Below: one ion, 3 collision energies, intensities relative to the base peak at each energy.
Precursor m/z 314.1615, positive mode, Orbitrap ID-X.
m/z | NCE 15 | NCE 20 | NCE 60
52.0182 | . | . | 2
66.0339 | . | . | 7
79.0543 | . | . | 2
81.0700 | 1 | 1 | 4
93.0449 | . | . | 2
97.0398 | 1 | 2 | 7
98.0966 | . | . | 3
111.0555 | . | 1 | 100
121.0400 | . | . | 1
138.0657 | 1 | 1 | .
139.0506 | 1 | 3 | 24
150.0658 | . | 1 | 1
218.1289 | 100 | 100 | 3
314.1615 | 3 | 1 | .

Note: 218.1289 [C12H16N3O+] is the top peak at low CE, replaced by 111.0555 [C5H7N2O+] once the energy is high.
adduct: [M+H]+
fragments: 218.1289 C12H16N3O+, 111.0555 C5H7N2O+
formula: C16H19N5O2
smiles: Cc1cnc(C(=O)N2CCC(COc3ncccn3)CC2)cn1
